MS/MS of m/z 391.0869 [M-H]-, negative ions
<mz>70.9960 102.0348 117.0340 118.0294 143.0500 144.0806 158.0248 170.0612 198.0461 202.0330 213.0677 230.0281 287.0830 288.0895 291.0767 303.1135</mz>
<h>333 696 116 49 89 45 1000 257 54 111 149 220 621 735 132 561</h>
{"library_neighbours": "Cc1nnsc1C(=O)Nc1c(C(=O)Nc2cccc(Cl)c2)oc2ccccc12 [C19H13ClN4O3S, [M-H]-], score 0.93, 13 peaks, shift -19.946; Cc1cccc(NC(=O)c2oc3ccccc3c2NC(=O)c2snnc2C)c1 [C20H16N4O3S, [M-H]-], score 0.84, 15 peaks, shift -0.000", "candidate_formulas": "C20H16N4O3S (-0.3 ppm), C10H19F6N2O5P (+1.5 ppm), C13H25ClO9S (+8.7 ppm); 190 CHNOPSFCl formulas within 10 ppm", "formula": "C20H16N4O3S", "precursor_ion": "C20H15N4O3S-", "rdbe": "15", "smiles": "Cc1ccc(NC(=O)c2oc3ccccc3c2NC(=O)c2snnc2C)cc1", "instrument": "Bruker timsTOF Pro 2", "collision_energy": "40 eV", "ccs": "194.3"}
